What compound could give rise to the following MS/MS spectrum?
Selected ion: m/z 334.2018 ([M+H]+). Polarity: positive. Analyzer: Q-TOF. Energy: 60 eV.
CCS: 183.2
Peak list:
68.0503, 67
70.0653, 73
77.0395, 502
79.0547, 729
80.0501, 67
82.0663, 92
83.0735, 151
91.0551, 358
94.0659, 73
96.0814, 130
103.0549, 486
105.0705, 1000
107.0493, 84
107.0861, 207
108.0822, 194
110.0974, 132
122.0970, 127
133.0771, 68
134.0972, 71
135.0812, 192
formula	C19H27NO4
smiles	CCc1ccc(OCC(=O)N2CCCC2C2COCCC2O)cc1
